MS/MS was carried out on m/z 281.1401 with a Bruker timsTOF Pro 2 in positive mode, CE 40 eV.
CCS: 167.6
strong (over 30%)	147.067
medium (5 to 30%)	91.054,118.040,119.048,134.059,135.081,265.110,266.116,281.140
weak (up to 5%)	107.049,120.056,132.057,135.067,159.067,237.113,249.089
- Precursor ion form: [M+H]+
- What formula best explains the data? C16H16N4O
- Which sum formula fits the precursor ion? C16H17N4O+
- Product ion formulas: 266.116 C15H14N4O+; 265.110 C15H13N4O+; 147.067 C7H7N4+; 135.081 C9H11O+; 134.059 C8H8NO+; 119.048 C8H7O+; 118.040 C6H4N3+; 91.054 C7H7+
- Does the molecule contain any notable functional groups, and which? methoxy, benzene ring, pyrimidine
- What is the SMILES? c12ncnc(N3CCc4ccc(OC)cc4C3)c1cc[nH]2
